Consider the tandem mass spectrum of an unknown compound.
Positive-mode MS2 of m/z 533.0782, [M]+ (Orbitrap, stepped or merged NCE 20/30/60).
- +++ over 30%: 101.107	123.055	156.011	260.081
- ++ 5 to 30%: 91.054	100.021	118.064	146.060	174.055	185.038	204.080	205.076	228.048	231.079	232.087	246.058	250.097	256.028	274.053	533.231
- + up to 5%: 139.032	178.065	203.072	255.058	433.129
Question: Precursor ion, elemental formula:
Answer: C22H21N4O8S2+
Question: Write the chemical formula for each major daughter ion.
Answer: 256.028 C10H10NO5S+; 185.038 C7H9N2O2S+; 174.055 C10H8NO2+; 156.011 C6H6NO2S+; 123.055 C6H7N2O+; 118.064 C8H8N+; 100.021 C4H6NS+; 91.054 C7H7+
Question: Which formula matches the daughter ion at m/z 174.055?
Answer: C10H8NO2+
Question: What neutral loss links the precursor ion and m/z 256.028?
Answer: C12H11N3O3S
Question: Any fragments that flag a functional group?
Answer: 91.054 = benzyl/tropylium
Question: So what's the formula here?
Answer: C22H21N4O8S2+
Question: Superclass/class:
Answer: Beta lactams
Question: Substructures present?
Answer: carboxylic acid, amide, lactam, sulfonic acid, thioether, benzene ring, pyridine
Question: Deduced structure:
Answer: NC(=O)c1cc[n+](CC2=C(C(=O)O)N3C(=O)C(NC(=O)C(c4ccccc4)S(=O)(=O)O)C3SC2)cc1
Question: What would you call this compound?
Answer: cefsulodin
